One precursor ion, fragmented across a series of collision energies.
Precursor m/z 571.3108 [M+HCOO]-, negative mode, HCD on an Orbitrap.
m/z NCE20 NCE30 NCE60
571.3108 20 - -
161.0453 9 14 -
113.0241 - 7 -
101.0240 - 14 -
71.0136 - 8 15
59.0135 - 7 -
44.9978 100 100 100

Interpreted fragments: 161.0453 C6H9O5-, 101.0240 C4H5O3-, 71.0136 C3H3O2-, 44.9978 CHO2-. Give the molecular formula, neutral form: C28H46O9. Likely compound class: Prenol lipids / Terpene glycosides. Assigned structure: CC(=O)OC(COC1OC(CO)C(O)C(O)C1O)C1(C)C=C2CCC3C(C)(C)C(O)CCC3(C)C2CC1.
